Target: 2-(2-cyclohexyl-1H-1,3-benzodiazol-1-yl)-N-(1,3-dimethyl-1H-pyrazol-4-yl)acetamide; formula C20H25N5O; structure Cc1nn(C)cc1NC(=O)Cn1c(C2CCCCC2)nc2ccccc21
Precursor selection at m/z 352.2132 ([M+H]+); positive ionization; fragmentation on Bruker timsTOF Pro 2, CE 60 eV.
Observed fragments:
major [above 30% of base peak] at m/z 201.1393 [C13H17N2+] 119.0608 [C7H7N2+].
moderate [5-30%] at m/z 124.0873 [C6H10N3+] 185.1079 [C12H13N2+] 110.0748 159.0920 [C10H11N2+] 158.0844 [C10H10N2+] 109.0764 107.0610 171.0918 [C11H11N2+] 132.0683 [C8H8N2+] 145.0762 [C9H9N2+].
Ion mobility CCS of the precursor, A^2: 189.2
